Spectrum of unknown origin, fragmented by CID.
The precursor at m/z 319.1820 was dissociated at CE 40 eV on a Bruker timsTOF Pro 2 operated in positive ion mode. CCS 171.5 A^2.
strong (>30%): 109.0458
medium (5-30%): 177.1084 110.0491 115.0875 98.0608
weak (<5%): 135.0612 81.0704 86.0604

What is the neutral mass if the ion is [M+H]+? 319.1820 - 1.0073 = 318.1747 Da.
Elemental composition C18H23FN2O2 (+1.2 ppm, RDBE 8), picked from 24 formulas within 10 ppm.
How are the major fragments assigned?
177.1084 C12H14F+, loss of C6H10N2O2
135.0612 C9H8F+, loss of C9H16N2O2
115.0875 C5H11N2O+, loss of C13H13FO
109.0458 C7H6F+, loss of C11H18N2O2; fluorobenzyl
98.0608 C5H8NO+, loss of C13H16FNO
Structure: NC(=O)C1CCN(C(=O)C2(c3ccc(F)cc3)CCCCC2)C1 (C18H23FN2O2).
Similar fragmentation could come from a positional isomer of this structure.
